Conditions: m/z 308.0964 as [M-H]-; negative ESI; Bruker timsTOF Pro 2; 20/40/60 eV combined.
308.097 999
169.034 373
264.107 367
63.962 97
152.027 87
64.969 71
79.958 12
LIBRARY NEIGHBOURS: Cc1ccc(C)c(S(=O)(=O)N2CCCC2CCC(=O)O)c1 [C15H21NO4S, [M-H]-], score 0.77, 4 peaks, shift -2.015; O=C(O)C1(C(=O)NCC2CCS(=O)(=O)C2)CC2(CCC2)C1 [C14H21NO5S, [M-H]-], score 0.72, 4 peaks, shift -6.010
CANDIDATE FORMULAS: C15H19NO4S (+0.6 ppm), C13H21F2NOS2 (+1.3 ppm), C11H12F5N5 (+7.7 ppm); 42 CHNOPSFCl formulas within 10 ppm
FORMULA: C15H19NO4S
RDBE: 7
GROUPS: carboxylic acid; sulfonamide; benzene ring; piperidine
SMILES: Cc1ccc(S(=O)(=O)N2CCCC3CC32C(=O)O)c(C)c1
